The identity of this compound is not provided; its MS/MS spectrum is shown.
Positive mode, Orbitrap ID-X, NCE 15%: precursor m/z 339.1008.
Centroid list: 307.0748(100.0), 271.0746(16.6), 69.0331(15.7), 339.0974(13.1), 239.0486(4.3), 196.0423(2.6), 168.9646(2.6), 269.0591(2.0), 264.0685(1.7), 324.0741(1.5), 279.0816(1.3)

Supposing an [M+H]+ ion, M works out to 339.1008 - 1.0073 = 338.0935 Da.
My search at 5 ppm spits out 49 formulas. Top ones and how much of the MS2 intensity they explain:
C13H20F2N2O2S2 +0.3 ppm, 86%
C15H18N2O5S -0.4 ppm, 86%
C17H15N4O2P +0.8 ppm, 84%
In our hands C15H18N2O5S and C13H20F2N2O2S2 covered the product ions equally; we went with C15H18N2O5S (-0.4 ppm, RDBE 8).
Fragment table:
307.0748 C14H15N2O4S+, loss of methanol (CH4O)
271.0746 C11H15N2O4S+, loss of C4H4O
239.0486 C10H11N2O3S+, loss of C5H8O2
69.0331 C4H5O+, loss of C11H14N2O4S
Portions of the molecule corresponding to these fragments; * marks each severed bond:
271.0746 *Nc1sc2c(c1C(=O)OC)CCN(C(=O)OC)C2
69.0331 *C(=O)C1CC1
What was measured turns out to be C(=O)(Nc1sc2c(c1C(=O)OC)CCN(C(=O)OC)C2)C1CC1, i.e. C15H18N2O5S.
